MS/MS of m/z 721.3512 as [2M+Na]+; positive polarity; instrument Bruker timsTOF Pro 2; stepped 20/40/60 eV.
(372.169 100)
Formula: C18H24FN3O3
